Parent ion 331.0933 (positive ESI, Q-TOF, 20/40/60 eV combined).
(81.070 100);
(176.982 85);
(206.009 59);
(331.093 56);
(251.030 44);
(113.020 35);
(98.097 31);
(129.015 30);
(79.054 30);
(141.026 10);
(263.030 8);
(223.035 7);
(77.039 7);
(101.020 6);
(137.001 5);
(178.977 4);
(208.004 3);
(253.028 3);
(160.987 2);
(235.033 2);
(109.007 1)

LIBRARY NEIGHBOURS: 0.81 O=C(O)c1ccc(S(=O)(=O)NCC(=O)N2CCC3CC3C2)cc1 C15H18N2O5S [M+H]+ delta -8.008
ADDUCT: [M+H-H2O]+
NEUTRAL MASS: 348.0955
CANDIDATE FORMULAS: C14H18F2N2O4S (+3.0 ppm), C10H18ClN8O2P (-3.7 ppm), C16H16F4O4 (-5.4 ppm); 109 CHNOPSFCl formulas within 10 ppm
FORMULA: C14H18F2N2O4S
FRAGMENTS: 251.030 C8H9F2N2O3S+, 206.009 C7H6F2NO2S+, 176.982 C6H3F2O2S+, 113.020 C6H3F2+, 81.070 C6H9+
SMILES: O=C(CNS(=O)(=O)c1c(F)cccc1F)NCC1(O)CCCC1
NAME: 2-(2,6-difluorobenzenesulfonamido)-N-[(1-hydroxycyclopentyl)methyl]acetamide
